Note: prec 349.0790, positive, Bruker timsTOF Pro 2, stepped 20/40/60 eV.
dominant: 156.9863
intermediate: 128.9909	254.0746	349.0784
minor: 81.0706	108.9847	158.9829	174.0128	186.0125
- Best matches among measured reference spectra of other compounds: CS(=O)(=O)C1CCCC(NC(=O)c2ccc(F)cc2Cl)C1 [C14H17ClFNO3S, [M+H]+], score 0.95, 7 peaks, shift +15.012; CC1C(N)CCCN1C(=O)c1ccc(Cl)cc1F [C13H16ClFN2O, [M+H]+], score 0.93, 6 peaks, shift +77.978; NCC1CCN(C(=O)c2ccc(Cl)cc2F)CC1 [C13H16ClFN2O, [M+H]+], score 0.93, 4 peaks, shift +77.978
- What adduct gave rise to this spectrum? [M+H]+
- Neutral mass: 348.0711
- Neutral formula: C14H18ClFN2O3S
- Title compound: 2-chloro-4-fluoro-N-[(2-methanesulfonamidocyclopentyl)methyl]benzamide
- Molecular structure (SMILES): CS(=O)(=O)NC1CCCC1CNC(=O)c1ccc(F)cc1Cl
